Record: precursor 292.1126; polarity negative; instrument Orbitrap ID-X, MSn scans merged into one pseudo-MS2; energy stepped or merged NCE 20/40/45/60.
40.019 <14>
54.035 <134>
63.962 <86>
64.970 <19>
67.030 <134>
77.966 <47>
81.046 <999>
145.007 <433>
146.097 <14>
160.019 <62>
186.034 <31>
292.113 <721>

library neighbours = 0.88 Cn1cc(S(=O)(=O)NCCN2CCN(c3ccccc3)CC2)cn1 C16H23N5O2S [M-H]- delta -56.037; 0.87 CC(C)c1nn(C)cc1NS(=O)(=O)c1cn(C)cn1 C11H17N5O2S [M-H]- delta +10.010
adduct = [M-H]-
candidate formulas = C8H18F3N3O5 (+0.1 ppm), C14H19N3O2S (+0.3 ppm), C14H16F5N (-1.4 ppm), C22H15N (-2.0 ppm), C11H17F2N3O4 (+4.0 ppm); 12 CHNOPSFCl formulas within 5 ppm
formula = C14H19N3O2S
precursor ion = C14H18N3O2S-
smiles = Cc1cc(C)cc(C(C)NS(=O)(=O)c2cn(C)cn2)c1
